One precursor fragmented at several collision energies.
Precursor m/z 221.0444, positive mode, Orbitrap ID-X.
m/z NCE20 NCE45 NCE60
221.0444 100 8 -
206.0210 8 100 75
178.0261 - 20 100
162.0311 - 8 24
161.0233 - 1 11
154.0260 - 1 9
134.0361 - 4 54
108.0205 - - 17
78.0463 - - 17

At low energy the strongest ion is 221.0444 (C11H9O5+), but at high energy 178.0261 (C9H6O4+) outgrows it.
ADDUCT	[M+H]+
FRAGMENTS	206.0210 C10H6O5+; 178.0261 C9H6O4+; 162.0311 C9H6O3+; 161.0233 C9H5O3+; 134.0361 C8H6O2+
FORMULA	C11H8O5
SMILES	c1ccc2oc(C(=O)O)cc(=O)c2c1OC
NAME	5-METHOXY-4-OXO-4H-CHROMENE-2-CARBOXYLIC ACID
